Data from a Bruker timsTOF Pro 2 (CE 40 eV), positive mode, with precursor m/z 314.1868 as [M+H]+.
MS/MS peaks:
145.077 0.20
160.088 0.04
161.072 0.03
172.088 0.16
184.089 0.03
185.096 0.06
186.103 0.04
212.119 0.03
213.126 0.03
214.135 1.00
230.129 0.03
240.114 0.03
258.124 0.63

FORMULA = C18H23N3O2
SMILES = Cc1ccc2ncnc(N3CCCC3C(=O)OC(C)(C)C)c2c1
NAME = tert-butyl (2S)-1-(6-methylquinazolin-4-yl)pyrrolidine-2-carboxylate
